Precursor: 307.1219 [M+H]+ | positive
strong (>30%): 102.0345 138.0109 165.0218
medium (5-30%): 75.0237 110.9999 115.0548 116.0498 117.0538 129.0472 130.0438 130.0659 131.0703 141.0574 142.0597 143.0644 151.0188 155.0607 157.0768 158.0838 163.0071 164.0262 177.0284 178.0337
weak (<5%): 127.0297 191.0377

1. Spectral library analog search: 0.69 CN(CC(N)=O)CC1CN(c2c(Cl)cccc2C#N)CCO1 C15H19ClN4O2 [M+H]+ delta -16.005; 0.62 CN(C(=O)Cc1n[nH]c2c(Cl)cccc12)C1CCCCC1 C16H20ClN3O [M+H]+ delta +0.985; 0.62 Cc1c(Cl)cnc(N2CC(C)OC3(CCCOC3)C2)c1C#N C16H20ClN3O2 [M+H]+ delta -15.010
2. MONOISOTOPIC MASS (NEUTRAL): 306.1135
3. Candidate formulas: C11H16F2N4O4 (+2.2 ppm), C22H14N2 (-3.5 ppm), C16H19ClN2O2 (+3.7 ppm), C10H18N4O7 (-9.6 ppm); 44 CHNOPSFCl formulas within 10 ppm
4. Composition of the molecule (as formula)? C16H19ClN2O2
5. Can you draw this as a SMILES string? CC1CN(c2c(Cl)cccc2C#N)CC2(CCCOC2)O1
6. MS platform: Bruker timsTOF Pro 2
7. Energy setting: 60 eV
8. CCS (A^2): 167.1
